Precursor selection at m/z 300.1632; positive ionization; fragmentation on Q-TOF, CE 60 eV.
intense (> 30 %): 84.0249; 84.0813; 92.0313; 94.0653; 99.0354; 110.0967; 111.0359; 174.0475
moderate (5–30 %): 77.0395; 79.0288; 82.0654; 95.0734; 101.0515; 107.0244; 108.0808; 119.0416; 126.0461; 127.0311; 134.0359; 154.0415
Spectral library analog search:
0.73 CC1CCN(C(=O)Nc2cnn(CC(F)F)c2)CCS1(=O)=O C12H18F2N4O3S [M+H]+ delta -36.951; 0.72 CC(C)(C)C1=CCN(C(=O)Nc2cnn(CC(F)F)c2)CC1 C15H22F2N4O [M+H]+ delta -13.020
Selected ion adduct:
[M+H]+
Identify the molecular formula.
C13H19F2N5O
2D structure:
CN1CC=C(CNC(=O)Nc2cnn(CC(F)F)c2)CC1
